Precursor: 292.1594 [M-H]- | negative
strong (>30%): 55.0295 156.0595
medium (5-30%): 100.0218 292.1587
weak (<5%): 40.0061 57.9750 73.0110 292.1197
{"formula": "C14H23N5S", "fragments": "156.0595 C6H10N3S-", "smiles": "N(C)(Cc1cc(C(C)(C)C)n[nH]1)c1nc(CCC)ns1", "instrument": "Orbitrap ID-X", "collision_energy": "stepped or merged NCE 15/20/60"}
